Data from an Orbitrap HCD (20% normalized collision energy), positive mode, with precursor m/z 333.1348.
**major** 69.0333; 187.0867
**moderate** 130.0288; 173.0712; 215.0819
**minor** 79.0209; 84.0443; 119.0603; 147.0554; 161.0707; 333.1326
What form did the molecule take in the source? [M+H]+
Write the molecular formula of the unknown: C19H16N4O2
Give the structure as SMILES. CC(Cc1nc(-c2ccccc2)no1)NC(=O)c1cccc(C#N)c1
